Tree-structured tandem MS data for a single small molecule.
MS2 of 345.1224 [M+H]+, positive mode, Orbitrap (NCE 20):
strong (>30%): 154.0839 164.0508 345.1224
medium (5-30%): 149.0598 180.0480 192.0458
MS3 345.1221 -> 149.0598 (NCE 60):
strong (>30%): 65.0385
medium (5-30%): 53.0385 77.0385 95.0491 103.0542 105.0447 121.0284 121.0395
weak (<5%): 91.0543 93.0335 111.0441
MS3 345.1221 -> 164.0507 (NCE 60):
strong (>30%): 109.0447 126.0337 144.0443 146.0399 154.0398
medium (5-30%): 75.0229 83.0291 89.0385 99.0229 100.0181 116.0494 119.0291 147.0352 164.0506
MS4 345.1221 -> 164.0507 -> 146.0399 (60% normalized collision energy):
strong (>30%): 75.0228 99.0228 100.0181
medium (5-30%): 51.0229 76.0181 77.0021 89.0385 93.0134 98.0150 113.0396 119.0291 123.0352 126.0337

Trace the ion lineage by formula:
C16H17F4N2O2+ -(C7H8F4N2)-> C9H9O2+
C16H17F4N2O2+ -(C7H10F3NO)-> C9H7FNO+ -(H2O)-> C9H5FN+
Molecular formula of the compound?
C16H16F4N2O2
Inferred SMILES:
O=C1Nc2ccc(F)cc2C1CC(=O)N1CCCC(C(F)(F)F)C1
